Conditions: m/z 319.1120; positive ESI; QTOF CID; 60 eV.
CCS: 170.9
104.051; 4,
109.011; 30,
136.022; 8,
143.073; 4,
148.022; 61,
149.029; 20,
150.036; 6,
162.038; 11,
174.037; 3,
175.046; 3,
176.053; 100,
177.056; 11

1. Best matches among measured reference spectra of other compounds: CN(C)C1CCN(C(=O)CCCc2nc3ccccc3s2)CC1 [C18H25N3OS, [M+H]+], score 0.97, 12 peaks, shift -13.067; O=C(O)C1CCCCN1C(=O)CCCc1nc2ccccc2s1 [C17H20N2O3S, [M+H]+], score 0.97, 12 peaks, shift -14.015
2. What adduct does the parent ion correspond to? [M+H]+
3. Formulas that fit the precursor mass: C10H24Cl2N4OS (-0.2 ppm), C16H18N2O3S (+2.9 ppm), C13H16F2N2O5 (+6.3 ppm); 66 CHNOPSFCl formulas within 10 ppm
4. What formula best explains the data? C16H18N2O3S
5. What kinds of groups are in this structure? carboxylic acid; amide; benzene ring; pyrrolidine; thiazole
6. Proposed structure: O=C(O)C1CCCN1C(=O)CCCc1nc2ccccc2s1
